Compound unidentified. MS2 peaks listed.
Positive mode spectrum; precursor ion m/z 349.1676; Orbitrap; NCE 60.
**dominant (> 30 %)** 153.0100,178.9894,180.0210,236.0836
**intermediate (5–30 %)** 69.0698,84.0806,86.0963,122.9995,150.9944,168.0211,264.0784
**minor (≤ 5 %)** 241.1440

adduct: [M+H]+
neutral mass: 348.1605
precursor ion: C19H26ClN2O2+
fragments: 264.0784 C14H15ClNO2+, 236.0836 C13H15ClNO+, 180.0210 C9H7ClNO+, 178.9894 C9H4ClO2+, 168.0211 C8H7ClNO+, 153.0100 C8H6ClO+, 150.9944 C8H4ClO+, 122.9995 C7H4Cl+
neutral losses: C5H11N (piperidine) to 264.0784
diagnostic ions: 84.0806 = tetrahydropyridinium (piperidine type)
formula: C19H25ClN2O2
rdbe: 8
groups: amide, benzene ring, piperidine, aryl chloride
smiles: O=C(Cc1c(Cl)cccc1C(=O)N1CCCCC1)N1CCCCC1
